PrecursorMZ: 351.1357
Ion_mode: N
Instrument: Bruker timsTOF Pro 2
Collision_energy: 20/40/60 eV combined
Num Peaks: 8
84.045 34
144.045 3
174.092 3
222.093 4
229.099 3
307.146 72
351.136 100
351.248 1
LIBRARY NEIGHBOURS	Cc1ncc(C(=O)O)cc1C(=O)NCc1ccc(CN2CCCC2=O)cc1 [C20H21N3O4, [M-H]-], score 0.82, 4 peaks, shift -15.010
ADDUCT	[M-H]-
FORMULA	C20H20N2O4
RDBE	12
SMILES	O=C(O)c1cccc(C(=O)NCc2cccc(CN3CCCC3=O)c2)c1
